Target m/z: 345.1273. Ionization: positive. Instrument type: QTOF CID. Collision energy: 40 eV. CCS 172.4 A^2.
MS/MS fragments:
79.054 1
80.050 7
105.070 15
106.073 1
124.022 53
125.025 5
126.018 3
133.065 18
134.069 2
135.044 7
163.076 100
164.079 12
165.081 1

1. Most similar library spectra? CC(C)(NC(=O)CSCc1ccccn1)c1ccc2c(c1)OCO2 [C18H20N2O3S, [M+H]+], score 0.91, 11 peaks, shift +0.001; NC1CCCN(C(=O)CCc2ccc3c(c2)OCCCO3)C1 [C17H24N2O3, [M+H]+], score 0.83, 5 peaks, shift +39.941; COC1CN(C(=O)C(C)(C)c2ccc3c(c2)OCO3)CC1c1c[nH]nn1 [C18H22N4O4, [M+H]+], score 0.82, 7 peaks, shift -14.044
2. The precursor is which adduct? [M+H]+
3. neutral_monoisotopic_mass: 344.1195
4. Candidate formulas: C18H20N2O3S (+1.6 ppm), C16H22F2N2S2 (+2.3 ppm), C15H27ClF2S2 (-3.1 ppm), C10H18F6N2O4 (+8.6 ppm); 82 CHNOPSFCl formulas within 10 ppm
5. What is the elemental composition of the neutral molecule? C18H20N2O3S
6. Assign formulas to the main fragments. 163.076 C10H11O2+; 133.065 C9H9O+; 124.022 C6H6NS+; 105.070 C8H9+; 80.050 C5H6N+
7. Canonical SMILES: CC(C)(NC(=O)CSCc1ccncc1)c1ccc2c(c1)OCO2
